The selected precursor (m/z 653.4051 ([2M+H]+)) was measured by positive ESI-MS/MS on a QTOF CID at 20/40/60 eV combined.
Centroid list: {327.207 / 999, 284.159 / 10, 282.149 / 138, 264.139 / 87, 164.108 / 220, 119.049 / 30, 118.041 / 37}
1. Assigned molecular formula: C20H26N2O2
2. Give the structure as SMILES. CN(C)Cc1ccc(C(=O)Nc2cc(C(C)(C)C)ccc2O)cc1
